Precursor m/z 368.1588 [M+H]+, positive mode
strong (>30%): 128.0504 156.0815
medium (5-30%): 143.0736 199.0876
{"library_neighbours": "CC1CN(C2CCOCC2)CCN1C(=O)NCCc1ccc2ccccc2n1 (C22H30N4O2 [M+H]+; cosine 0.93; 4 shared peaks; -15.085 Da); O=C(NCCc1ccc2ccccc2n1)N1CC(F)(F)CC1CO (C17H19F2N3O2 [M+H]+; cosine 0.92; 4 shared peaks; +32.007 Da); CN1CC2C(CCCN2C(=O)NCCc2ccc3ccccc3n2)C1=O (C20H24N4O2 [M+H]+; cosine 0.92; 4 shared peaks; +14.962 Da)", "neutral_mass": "367.1508", "candidate_formulas": "C18H20F3N3O2 (+2.1 ppm), C10H19F2N9O4 (-3.5 ppm), C16H31ClNO2PS (+3.7 ppm), C14H27FN3O3PS (+5.6 ppm), C21H17N7 (-8.2 ppm); 77 CHNOPSFCl formulas within 10 ppm", "formula": "C18H20F3N3O2", "groups": "alcohol; urea; benzene ring; pyridine; piperidine; trifluoromethyl", "smiles": "O=C(NCCc1ccc2ccccc2n1)N1CCC(O)(C(F)(F)F)CC1", "name": "4-hydroxy-N-[2-(quinolin-2-yl)ethyl]-4-(trifluoromethyl)piperidine-1-carboxamide", "instrument": "Bruker timsTOF Pro 2", "collision_energy": "60 eV", "ccs": "183.6"}
